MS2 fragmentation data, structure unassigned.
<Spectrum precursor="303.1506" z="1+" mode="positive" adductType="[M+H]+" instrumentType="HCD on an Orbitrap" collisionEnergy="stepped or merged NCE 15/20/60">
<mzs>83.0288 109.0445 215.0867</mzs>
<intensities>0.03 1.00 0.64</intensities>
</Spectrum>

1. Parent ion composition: C17H20FN2O2+
2. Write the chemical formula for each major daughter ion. 215.0867 C14H12FO+, 109.0445 C7H6F+
3. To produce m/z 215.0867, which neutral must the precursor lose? C3H8N2O
4. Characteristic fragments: 109.0445 = fluorobenzyl
5. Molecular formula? C17H19FN2O2
6. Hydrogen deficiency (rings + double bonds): 9
7. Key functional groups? amide; secondary amine; benzene ring; aryl fluoride
8. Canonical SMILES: c1(F)cccc(COc2ccc(CNC(C)C(N)=O)cc2)c1
9. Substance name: Safinamide
